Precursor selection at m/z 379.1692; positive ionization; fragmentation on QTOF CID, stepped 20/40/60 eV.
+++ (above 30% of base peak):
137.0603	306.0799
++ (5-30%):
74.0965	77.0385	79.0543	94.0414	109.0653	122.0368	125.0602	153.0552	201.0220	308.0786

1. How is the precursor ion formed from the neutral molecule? [M+H]+
2. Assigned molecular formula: C19H26N2O4S
3. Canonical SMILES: C(C)N(CC)Cc1ccc(NS(=O)(=O)c2ccc(OC)c(OC)c2)cc1
